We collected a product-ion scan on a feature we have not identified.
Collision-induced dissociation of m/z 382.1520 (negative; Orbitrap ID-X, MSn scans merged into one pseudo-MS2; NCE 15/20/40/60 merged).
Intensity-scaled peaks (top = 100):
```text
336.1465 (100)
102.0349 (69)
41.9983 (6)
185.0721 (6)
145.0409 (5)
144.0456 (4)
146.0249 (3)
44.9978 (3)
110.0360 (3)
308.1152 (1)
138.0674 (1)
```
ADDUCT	[M+HCOO]-
NEUTRAL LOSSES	CH2O2 (formic acid from the adduct) to 336.1465
DIAGNOSTIC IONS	41.9983 = cyanate
FORMULA	C18H19N5O2
GROUPS	amide, nitrile, benzene ring, pyrrolidine
NAME	4-CYANO-N-[1-(3-ETHOXYPYRAZIN-2-YL)PYRROLIDIN-3-YL]BENZAMIDE
SMILES	CCOc1nccnc1N1CCC(NC(=O)c2ccc(C#N)cc2)C1
